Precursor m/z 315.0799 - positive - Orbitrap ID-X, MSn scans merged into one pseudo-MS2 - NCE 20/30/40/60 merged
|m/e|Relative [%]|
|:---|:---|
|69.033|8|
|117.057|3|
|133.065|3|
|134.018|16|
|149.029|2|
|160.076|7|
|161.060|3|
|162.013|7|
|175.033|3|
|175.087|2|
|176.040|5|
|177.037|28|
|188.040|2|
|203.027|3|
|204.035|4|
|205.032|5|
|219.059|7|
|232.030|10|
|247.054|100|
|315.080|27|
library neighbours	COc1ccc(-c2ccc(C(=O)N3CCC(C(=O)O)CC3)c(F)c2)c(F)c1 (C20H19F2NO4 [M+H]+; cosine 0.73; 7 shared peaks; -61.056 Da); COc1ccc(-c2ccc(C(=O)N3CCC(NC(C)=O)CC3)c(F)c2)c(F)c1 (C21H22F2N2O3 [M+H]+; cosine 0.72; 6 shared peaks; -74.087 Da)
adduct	[M+H]+
candidate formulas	C16H14N2O3S (+0.4 ppm), C11H9F3N6O2 (-4.1 ppm), C11H14F4N2O2S (+4.5 ppm); 36 CHNOPSFCl formulas within 5 ppm
formula	C16H14N2O3S
fragments	247.054 C12H11N2O2S+; 232.030 C11H8N2O2S+; 69.033 C4H5O+
smiles	COc1ccc2oc(-c3csc(NC(=O)C4CC4)n3)cc2c1
